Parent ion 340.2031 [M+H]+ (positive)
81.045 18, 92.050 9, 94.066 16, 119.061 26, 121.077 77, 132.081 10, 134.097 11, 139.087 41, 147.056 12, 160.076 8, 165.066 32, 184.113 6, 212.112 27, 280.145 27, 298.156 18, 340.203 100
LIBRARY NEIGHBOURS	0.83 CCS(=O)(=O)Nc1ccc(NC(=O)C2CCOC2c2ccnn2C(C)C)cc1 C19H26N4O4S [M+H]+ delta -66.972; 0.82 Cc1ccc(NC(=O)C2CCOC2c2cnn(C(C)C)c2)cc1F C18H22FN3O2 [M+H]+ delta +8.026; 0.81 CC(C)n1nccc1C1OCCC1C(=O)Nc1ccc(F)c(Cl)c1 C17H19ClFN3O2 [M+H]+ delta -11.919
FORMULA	C20H25N3O2
FRAGMENTS	165.066 C8H9N2O2+; 139.087 C7H11N2O+; 121.077 C7H9N2+
SMILES	CC(C)n1nccc1C1OCCC1C(=O)Nc1ccc2c(c1)CCC2
NAME	(2S,3S)-N-(2,3-dihydro-1H-inden-5-yl)-2-[1-(propan-2-yl)-1H-pyrazol-5-yl]oxolane-3-carboxamide
INSTRUMENT	Bruker timsTOF Pro 2
COLLISION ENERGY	stepped 20/40/60 eV
CCS	190.2
